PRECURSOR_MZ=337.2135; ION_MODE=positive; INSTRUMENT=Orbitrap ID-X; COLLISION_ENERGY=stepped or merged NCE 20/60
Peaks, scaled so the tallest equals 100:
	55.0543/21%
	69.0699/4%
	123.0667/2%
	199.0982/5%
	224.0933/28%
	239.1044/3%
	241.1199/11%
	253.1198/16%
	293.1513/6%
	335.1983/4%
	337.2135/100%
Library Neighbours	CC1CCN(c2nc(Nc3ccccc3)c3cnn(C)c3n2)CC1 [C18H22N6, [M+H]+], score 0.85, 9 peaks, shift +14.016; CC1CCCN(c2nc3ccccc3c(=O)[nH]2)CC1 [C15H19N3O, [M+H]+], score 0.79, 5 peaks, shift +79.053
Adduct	[M+H]+
Neutral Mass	336.2062
Formula	C19H24N6
Fragments	293.1513 C16H17N6+; 253.1198 C13H13N6+; 241.1199 C12H13N6+; 239.1044 C12H11N6+; 224.0933 C12H10N5+; 199.0982 C11H11N4+; 69.0699 C5H9+; 55.0543 C4H7+
Groups	aniline nitrogen; benzene ring; piperidine; pyrazole; pyrimidine
Smiles	CC1CC(C)CN(c2nc(Nc3ccccc3)c3cnn(C)c3n2)C1
